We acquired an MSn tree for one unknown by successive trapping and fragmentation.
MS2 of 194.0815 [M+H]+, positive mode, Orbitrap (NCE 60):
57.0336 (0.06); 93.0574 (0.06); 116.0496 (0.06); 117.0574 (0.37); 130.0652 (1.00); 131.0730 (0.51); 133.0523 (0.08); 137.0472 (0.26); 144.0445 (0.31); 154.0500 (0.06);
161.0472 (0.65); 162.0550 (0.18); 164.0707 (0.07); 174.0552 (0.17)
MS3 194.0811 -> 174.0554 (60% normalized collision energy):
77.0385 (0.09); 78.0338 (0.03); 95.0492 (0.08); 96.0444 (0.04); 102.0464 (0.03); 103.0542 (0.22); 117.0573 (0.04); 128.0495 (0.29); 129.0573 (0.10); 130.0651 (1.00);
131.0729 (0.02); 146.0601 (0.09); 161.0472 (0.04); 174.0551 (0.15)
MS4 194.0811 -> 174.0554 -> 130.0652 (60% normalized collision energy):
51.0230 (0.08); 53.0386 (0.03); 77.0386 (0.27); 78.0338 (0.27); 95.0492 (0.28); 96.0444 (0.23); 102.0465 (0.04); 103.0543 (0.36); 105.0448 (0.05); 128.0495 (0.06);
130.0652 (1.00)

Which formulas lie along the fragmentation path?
C10H12NO3+ -(H4O)-> C10H8NO2+ -(CO2)-> C9H8N+
1. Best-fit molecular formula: C10H11NO3
2. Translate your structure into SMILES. c1(C(=O)O)ccnc(C2CCCO2)c1
